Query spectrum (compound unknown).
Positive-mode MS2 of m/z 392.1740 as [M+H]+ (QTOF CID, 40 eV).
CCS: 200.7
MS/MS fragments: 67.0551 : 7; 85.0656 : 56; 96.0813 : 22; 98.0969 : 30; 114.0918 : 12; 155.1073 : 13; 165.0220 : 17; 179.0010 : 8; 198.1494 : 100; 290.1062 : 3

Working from [M+H]+: M = 392.1740 - 1.0073 = 391.1667 Da.
Mass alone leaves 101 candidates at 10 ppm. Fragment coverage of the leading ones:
C15H23F2N5O5 0.0 ppm, 100%
C17H29NO7S +0.6 ppm, 100%
C20H26ClN3O3 +1.2 ppm, 100%
C19H26N3O4P +1.6 ppm, 100%
C18H25N5O3S -2.8 ppm, 100%
Tie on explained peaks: C20H26ClN3O3 vs C15H23F2N5O5. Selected C20H26ClN3O3 at +1.2 ppm, RDBE 9.
Key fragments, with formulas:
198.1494 C11H20NO2+, loss of C9H7ClN2O
165.0220 C8H6ClN2+, loss of C12H21NO3
155.1073 C9H15O2+, loss of C11H12ClN3O
114.0918 C6H12NO+, loss of C14H15ClN2O2
98.0969 C6H12N+, loss of C14H15ClN2O3
96.0813 C6H10N+, loss of C14H17ClN2O3
85.0656 C5H9O+, loss of C15H18ClN3O2
Rough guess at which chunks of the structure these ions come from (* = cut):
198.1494 *CN1CCC(OCC2CCCO2)CC1
98.0969 *CN1CCC(*)CC1
96.0813 *CN1CCC(*)CC1
85.0656 *CC1CCCO1
Compound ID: 1-{2-[3-(4-chlorophenyl)-1,2,4-oxadiazol-5-yl]ethyl}-4-[(oxolan-2-yl)methoxy]piperidine; molecular formula C20H26ClN3O3; SMILES C(OC1CCN(CCc2nc(-c3ccc(Cl)cc3)no2)CC1)C1CCCO1
